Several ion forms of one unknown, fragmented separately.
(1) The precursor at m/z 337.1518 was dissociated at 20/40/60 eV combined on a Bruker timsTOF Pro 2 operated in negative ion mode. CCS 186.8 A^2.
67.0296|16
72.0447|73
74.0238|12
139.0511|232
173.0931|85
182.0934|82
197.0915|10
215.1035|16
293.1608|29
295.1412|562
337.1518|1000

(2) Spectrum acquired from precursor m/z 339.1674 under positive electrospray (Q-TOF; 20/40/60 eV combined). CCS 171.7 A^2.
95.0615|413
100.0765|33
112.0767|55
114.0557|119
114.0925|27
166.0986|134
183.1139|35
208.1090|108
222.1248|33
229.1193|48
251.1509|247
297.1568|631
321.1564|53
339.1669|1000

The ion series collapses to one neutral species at 338.1591 from 337.1518 as [M-H]-; 338.1601 from 339.1674 as [M+H]+.
Molecular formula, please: C15H22N4O5
Formula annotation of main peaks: from the [M-H]- precursor, 295.1412 C13H19N4O4-; 182.0934 C8H12N3O2-; 173.0931 C7H13N2O3-; 139.0511 C6H7N2O2-; 72.0447 C3H6NO-
Please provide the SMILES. C(C(=O)O)N(CC1CN(C(=O)C(C)n2cccn2)CCO1)C(C)=O
Name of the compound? 2-[N-({4-[2-(1H-pyrazol-1-yl)propanoyl]morpholin-2-yl}methyl)acetamido]acetic acid
